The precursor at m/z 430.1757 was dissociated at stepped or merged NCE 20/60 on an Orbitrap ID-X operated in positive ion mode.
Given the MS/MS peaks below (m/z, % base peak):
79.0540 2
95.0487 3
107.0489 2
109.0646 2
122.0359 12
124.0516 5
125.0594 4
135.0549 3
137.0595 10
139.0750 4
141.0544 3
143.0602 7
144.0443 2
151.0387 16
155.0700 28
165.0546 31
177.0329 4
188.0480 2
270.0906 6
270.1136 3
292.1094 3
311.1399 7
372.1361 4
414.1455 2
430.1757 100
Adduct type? [M+H]+. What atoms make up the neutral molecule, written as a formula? C25H23N3O4. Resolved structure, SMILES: COc1cc(OC)cc(C(=O)Nc2ccc(-n3c(C)nc4ccccc4c3=O)cc2C)c1.
